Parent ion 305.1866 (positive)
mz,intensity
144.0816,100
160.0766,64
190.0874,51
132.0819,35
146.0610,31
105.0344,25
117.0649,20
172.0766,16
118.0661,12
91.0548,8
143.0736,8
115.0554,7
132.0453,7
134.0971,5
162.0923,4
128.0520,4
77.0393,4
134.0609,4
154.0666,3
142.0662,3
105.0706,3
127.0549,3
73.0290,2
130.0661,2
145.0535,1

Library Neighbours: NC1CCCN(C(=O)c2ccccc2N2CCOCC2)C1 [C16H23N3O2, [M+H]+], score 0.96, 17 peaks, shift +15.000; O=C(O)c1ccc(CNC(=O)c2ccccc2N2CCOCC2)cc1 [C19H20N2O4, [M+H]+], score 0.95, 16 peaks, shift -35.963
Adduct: [M+H]+
Candidate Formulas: C17H24N2O3 (+2.1 ppm), C12H24F4N2O2 (+6.4 ppm), C17H24F4 (-6.9 ppm), C14H28N2O3S (-9.0 ppm), C12H22F2N6O (-9.8 ppm); 15 CHNOPSFCl formulas within 10 ppm
Formula: C17H24N2O3
Precursor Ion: C17H25N2O3+
Diagnostic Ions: 105.0344 = benzoyl
Smiles: O=C(NCCC1CCCO1)c1ccccc1N1CCOCC1
Name: 2-(morpholin-4-yl)-N-[2-(oxolan-2-yl)ethyl]benzamide
Instrument: Bruker timsTOF Pro 2
Collision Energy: 40 eV
Ccs: 173.3
